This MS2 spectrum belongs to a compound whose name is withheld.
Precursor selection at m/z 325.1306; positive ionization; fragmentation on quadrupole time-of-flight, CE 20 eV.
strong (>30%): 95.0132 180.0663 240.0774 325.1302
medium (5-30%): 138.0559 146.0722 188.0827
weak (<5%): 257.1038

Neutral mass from [M+H]+: 325.1306 - 1.0073 = 324.1233 Da.
Within 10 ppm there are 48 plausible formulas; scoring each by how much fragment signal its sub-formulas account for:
C10H16N10OS +1.2 ppm, 100%
C15H21N2O4P -1.8 ppm, 100%
C17H16N4O3 +3.3 ppm, 100%
Tie-break: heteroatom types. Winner C17H16N4O3 (+3.3 ppm, RDBE 12); runner-up C10H16N10OS needs more element kinds.
Breaking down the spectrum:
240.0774 C13H10N3O2+, loss of C4H7NO
188.0827 C10H10N3O+, loss of C7H7NO2
180.0663 C9H10NO3+, loss of C8H7N3
146.0722 C8H8N3+, loss of C9H9NO3
138.0559 C7H8NO2+, loss of C10H9N3O
95.0132 C5H3O2+, loss of C12H14N4O
Fragment-to-structure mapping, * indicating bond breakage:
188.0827 *OCC(*)c1ncnn1-c1ccccc1
180.0663 *C1COCCN1C(=O)c1ccco1
146.0722 *c1ncnn1-c1ccccc1
138.0559 *CCN(*)C(=O)c1ccco1
In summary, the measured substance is O=C(c1ccco1)N1CCOCC1c1ncnn1-c1ccccc1, of composition C17H16N4O3.
